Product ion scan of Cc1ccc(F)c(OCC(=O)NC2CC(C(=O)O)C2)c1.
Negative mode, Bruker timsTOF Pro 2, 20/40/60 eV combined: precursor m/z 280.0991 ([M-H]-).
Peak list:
114.055 = 10 (C5H8NO2-), 124.056 = 13 (C7H7FN-), 125.040 = 100 (C7H6FO-), 134.061 = 5 (C8H8NO-), 162.056 = 33 (C9H8NO2-), 182.062 = 23 (C9H9FNO2-), 222.093 = 12 (C12H13FNO2-), 280.099 = 54 (C14H15FNO4-)
